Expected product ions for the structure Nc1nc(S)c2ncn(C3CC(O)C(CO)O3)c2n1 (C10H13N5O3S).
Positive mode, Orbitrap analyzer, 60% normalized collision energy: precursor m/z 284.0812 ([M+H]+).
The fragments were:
- 41.0386, Intensität 2 "C3H5+"
- 45.0335, Intensität 7 "C2H5O+"
- 69.0333, Intensität 3 "C4H5O+"
- 71.0490, Intensität 3 "C4H7O+"
- 73.0283, Intensität 5 "C3H5O2+"
- 79.0211, Intensität 3
- 107.0352, Intensität 6
- 108.9855, Intensität 3
- 109.0508, Intensität 4
- 126.0120, Intensität 17
- 134.0461, Intensität 29 "C5H4N5+"
- 151.0073, Intensität 89 "C5H3N4S+"
- 168.0341, Intensität 100 "C5H6N5S+"
